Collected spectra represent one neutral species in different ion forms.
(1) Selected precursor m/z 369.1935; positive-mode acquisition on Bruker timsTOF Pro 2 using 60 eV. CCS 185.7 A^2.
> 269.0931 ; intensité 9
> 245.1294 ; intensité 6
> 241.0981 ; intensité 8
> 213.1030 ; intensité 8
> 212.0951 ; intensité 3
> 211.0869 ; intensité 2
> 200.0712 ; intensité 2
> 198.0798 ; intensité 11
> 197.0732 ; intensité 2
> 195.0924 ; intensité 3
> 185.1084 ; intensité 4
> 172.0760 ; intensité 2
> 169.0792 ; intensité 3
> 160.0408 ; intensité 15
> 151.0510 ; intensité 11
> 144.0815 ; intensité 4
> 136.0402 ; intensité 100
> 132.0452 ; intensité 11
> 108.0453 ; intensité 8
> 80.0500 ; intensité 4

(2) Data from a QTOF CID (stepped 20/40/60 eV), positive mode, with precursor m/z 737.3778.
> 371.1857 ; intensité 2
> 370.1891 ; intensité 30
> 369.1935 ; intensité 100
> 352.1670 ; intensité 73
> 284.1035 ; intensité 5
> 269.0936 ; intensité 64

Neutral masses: 368.1862 from 369.1935 as [M+H]+, 368.1853 from 737.3778 as [2M+H]+.
1. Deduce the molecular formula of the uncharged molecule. C20H24N4O3
2. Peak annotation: from the [2M+H]+ precursor, 369.1935 C20H25N4O3+; 352.1670 C20H22N3O3+; 284.1035 C15H14N3O3+; 269.0936 C15H13N2O3+
3. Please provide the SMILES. c1cc(NC(=O)c2cc(C(N)=O)cn2C)cc(C(=O)N2CCCCC2)c1C
